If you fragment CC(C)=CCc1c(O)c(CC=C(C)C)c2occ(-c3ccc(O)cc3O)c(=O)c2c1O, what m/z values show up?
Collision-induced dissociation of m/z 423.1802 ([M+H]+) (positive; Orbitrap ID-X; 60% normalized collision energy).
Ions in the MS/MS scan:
293.0446:100[C17H9O5+] 177.0184:47 195.0289:31 109.0284:15[C6H5O2+] 311.0554:8[C17H11O6+] 81.0334:7[C5H5O+] 209.0598:2[C14H9O2+] 237.0547:2[C15H9O3+]
